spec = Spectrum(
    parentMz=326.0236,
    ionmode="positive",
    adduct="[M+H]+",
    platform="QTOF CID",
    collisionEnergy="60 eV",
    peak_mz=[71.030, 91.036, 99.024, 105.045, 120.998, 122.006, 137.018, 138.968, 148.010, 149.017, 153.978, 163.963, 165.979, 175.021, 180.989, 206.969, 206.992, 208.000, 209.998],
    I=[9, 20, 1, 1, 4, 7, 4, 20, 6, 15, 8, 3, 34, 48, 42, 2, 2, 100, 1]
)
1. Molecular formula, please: C13H9F2N3OS2
2. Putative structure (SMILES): O=C(Nc1nc2ccc3scnc3c2s1)C1CC(F)(F)C1
